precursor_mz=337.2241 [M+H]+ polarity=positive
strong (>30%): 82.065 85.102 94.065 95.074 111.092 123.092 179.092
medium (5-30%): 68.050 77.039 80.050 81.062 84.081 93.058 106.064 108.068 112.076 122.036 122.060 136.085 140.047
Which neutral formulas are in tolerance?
C17H28N4O3 (+2.0 ppm), C15H33N2O4P (-2.9 ppm), C17H36O2S2 (+3.4 ppm), C17H31ClF2N2 (+7.3 ppm), C12H26F2N8O (-8.7 ppm); 18 CHNOPSFCl formulas within 10 ppm
Predicted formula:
C17H28N4O3
Exercise: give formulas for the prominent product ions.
95.074 C6H9N+; 94.065 C6H8N+; 85.102 C6H13+
Best-matching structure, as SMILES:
O=C(OCC)c1nc(C2CCN(C(=O)C(C)(C)C(C)C)CC2)n[nH]1
Instrument:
Bruker timsTOF Pro 2
Energy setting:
60 eV
CCS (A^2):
181.5
